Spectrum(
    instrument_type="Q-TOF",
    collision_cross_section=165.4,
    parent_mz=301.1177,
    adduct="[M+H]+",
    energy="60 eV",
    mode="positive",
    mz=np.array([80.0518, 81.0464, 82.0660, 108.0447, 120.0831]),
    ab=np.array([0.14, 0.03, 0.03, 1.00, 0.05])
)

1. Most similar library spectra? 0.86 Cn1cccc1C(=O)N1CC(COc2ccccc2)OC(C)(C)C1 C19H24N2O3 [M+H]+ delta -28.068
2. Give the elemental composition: C16H16N2O4
3. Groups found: carboxylic acid; amide; benzene ring
4. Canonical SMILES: C1CN(C(=O)c2ccn(C)c2)C(C(=O)O)c2ccccc2O1
